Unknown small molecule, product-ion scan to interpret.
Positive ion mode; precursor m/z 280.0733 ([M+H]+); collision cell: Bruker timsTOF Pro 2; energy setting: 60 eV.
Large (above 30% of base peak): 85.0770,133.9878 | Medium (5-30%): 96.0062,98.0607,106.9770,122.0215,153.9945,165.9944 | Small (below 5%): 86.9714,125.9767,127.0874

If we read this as [M+H]+, the neutral should be 280.0733 - 1.0073 = 279.0660 Da.
Of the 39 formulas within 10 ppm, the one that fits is C10H12F3N3OS (+2.5 ppm, RDBE 5).
Taking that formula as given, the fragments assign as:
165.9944 C5H3F3NS+, loss of C5H10N2O
153.9945 C4H3F3NS+, loss of C6H10N2O
127.0874 C6H11N2O+, loss of C4H2F3NS
98.0607 C5H8NO+, loss of C5H5F3N2S
85.0770 C4H9N2+, loss of C6H4F3NOS
So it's C1CNC(=O)CCN1Cc1nc(C(F)(F)F)cs1, which fits C10H12F3N3OS.
